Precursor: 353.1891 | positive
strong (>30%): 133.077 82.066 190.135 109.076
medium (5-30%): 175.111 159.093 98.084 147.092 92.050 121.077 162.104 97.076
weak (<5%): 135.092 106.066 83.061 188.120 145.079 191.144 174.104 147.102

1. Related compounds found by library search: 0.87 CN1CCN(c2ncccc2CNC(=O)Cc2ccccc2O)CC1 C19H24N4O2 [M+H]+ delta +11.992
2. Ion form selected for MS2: [M+H]+
3. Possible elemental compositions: C19H21FN6 (+1.8 ppm), C14H27F2N4O2P (-6.1 ppm), C14H30ClN4O2P (+6.6 ppm), C16H25FN6S (-7.7 ppm); 46 CHNOPSFCl formulas within 10 ppm
4. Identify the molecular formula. C19H21FN6
5. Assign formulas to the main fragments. 190.135 C11H16N3+, 159.093 C10H11N2+, 147.092 C9H11N2+, 133.077 C8H9N2+, 109.076 C6H9N2+, 98.084 C5H10N2+, 92.050 C6H6N+, 82.066 C5H8N+
6. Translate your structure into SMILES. CN1CCN(c2ncccc2CNc2ncnc3c(F)cccc23)CC1
7. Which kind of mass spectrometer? Bruker timsTOF Pro 2
8. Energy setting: 40 eV
9. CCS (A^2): 179.5
